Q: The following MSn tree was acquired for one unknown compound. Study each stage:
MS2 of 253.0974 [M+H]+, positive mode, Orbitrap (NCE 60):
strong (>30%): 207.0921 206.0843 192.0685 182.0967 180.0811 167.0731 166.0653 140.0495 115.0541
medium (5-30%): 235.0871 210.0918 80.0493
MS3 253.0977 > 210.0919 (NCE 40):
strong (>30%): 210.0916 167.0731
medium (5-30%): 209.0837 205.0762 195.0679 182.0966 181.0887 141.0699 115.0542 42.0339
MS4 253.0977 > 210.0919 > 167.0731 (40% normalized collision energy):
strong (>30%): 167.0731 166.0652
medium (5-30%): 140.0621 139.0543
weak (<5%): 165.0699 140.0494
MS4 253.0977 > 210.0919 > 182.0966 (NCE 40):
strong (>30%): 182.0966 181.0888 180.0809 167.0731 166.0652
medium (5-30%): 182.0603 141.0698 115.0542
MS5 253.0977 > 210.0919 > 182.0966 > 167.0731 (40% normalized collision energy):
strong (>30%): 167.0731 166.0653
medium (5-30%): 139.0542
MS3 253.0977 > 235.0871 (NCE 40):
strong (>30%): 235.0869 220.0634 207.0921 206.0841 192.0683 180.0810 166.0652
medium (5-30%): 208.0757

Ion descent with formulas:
C15H13N2O2+ -(CHNO)-> C14H12NO+ -(C2H3O)-> C12H9N+
C15H13N2O2+ -(CHNO)-> C14H12NO+ -(CO)-> C13H12N+ -(CH3)-> C12H9N+
C15H13N2O2+ -(H2O)-> C15H11N2O+
Elemental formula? C15H12N2O2
Tentative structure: Cn1cccc1C=C1C(=O)NC(=O)c2ccccc21
